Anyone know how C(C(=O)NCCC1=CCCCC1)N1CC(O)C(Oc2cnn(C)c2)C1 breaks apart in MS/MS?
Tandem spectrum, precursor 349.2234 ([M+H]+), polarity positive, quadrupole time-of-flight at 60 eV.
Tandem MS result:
196.1081:6 111.0555:3 99.0683:8 98.0611:13 82.0658:100 80.0500:4 68.0503:4
Ion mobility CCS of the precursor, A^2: 195.3
